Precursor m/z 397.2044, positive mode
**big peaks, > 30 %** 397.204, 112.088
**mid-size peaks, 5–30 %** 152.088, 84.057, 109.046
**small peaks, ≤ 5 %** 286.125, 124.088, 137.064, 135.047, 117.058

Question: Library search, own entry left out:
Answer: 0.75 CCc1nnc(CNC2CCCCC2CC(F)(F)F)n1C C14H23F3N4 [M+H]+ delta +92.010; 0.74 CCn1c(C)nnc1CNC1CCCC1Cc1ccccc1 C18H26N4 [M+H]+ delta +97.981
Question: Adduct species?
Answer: [M+H]+
Question: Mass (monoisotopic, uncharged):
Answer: 396.1962
Question: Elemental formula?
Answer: C22H25FN4O2
Question: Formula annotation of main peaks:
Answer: 286.125 C17H17FNO2+, 152.088 C9H11FN+, 137.064 C8H8FN+, 135.047 C8H7O2+, 112.088 C5H10N3+, 109.046 C7H6F+, 84.057 C3H6N3+
Question: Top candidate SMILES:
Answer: CCn1c(C)nnc1CNC(Cc1ccc(F)cc1)C1COc2ccccc2O1
Question: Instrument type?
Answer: Bruker timsTOF Pro 2
Question: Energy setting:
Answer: stepped 20/40/60 eV
Question: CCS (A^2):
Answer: 188.9
